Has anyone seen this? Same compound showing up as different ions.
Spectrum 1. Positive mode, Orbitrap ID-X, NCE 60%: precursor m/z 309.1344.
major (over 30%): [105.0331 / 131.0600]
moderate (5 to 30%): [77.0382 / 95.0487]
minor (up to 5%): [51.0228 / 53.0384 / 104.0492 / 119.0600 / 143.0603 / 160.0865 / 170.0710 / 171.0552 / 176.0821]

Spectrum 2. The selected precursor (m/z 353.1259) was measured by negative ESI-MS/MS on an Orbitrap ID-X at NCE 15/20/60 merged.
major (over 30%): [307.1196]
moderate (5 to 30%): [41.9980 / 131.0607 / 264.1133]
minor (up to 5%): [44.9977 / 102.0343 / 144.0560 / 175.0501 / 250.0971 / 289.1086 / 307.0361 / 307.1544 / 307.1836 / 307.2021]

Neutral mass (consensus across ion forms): 308.1271 from 309.1344 as [M+H]+; 308.1277 from 353.1259 as [M+HCOO]-
Q: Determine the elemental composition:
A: C17H16N4O2
Q: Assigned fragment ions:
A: from the [M+HCOO]- precursor, 307.1196 C17H15N4O2-, 264.1133 C16H14N3O-, 41.9980 CNO-
Q: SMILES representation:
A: c1ccccc1C(=O)NCc1nc2ccccc2n1CC(N)=O
